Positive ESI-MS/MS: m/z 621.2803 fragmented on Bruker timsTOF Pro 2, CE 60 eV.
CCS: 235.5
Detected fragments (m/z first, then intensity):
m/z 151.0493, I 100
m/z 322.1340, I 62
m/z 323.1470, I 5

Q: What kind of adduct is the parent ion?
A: [2M+Na]+
Q: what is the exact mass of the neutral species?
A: 299.1445
Q: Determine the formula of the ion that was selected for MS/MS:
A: C28H38F4N6NaO4+
Q: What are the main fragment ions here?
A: 151.0493 C7H7N2O2+
Q: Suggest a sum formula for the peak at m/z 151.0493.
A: C7H7N2O2+
Q: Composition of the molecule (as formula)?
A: C14H19F2N3O2
Q: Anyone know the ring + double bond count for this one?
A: 6
Q: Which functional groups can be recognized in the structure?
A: amide; urea; benzene ring; aryl fluoride
Q: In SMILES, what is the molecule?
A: C(C)(c1cc(F)ccc1F)N(C)C(=O)NCC(=O)N(C)C
